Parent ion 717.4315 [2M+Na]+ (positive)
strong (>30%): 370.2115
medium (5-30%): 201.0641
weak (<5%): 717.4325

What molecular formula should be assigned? C19H29N3O3
Canonical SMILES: Cc1ccc(CNC(=O)N2CC3(CCOCC3)C2C(C)C)c(=O)n1C
Which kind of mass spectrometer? Bruker timsTOF Pro 2
Energy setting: stepped 20/40/60 eV
Collision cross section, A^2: 274.9
